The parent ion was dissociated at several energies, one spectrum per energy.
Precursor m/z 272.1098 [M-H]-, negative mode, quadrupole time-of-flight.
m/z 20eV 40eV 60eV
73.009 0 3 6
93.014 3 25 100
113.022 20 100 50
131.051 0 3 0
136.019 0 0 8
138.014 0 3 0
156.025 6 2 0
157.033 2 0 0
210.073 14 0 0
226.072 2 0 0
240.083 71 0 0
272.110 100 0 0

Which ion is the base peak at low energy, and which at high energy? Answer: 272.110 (C13H16F2NO3-) and 93.014 (C6H2F-), respectively.
What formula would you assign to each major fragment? 240.083 C12H12F2NO2-; 210.073 C11H10F2NO-; 113.022 C6H3F2-; 93.014 C6H2F-. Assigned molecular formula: C13H17F2NO3. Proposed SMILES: COCC(C)(CCO)NC(=O)c1ccc(F)c(F)c1.
